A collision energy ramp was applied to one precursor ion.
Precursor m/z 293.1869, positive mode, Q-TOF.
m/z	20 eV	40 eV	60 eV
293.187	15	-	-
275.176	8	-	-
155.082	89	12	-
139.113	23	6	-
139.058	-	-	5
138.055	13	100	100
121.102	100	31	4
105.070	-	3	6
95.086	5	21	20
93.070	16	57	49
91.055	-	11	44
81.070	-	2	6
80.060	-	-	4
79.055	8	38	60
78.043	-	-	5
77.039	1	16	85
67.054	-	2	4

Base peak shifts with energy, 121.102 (C9H13+) first, then 138.055 (C7H8NO2+) at the top of the ramp.
Question: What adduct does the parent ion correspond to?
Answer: [M+H]+
Question: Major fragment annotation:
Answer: 155.082 C7H11N2O2+; 139.113 C9H15O+; 138.055 C7H8NO2+; 121.102 C9H13+; 95.086 C7H11+; 93.070 C7H9+; 91.055 C7H7+; 79.055 C6H7+
Question: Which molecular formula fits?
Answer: C16H24N2O3
Question: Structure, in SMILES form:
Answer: CC(C)c1cc(C(=O)NC2CCOC23CCCCC3)no1
